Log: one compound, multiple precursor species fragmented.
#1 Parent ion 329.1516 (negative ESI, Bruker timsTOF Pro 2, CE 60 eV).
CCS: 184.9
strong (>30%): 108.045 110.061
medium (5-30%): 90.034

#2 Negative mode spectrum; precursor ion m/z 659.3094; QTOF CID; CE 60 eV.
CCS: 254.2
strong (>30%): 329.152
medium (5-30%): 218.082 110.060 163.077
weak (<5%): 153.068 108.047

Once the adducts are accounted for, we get 330.1589 from 329.1516 as [M-H]-, 330.1583 from 659.3094 as [2M-H]-.
{"formula": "C18H22N2O4", "fragments": "from the [M-H]- precursor, 110.061 C6H8NO-; 108.045 C6H6NO-; 90.034 C6H4N-", "smiles": "Cc1cccc(CC(CNC(=O)C2(C#N)CCOCC2)C(=O)O)c1"}
